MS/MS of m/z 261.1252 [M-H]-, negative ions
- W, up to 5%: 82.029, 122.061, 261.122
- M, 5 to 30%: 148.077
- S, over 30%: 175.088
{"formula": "C14H18N2O3", "fragments": "175.088 C10H11N2O-", "name": "3-[N-cyclopropyl-1-(6-methylpyridin-2-yl)formamido]-2-methylpropanoic acid", "smiles": "Cc1cccc(C(=O)N(CC(C)C(=O)O)C2CC2)n1", "instrument": "Bruker timsTOF Pro 2", "collision_energy": "20 eV", "ccs": "165.6"}
